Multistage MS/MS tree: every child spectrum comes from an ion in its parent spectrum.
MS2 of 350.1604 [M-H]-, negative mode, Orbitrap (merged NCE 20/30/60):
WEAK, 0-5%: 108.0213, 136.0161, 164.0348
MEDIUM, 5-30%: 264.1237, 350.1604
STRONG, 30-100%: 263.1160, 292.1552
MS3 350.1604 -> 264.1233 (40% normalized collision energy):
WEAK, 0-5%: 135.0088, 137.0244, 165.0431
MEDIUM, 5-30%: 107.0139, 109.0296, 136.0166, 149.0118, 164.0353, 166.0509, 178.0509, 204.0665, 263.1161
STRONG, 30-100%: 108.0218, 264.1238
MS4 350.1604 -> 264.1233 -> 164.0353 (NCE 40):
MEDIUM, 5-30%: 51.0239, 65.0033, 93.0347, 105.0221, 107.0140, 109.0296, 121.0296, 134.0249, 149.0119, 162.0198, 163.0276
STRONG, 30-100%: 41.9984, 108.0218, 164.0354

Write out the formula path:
C18H24NO6- -(C4H6O2)-> C14H18NO4-
FORMULA	C18H25NO6
SMILES	O=C(c1ccc(OCC(=O)O)c(OCC)c1)N(C)CC1CCCCO1
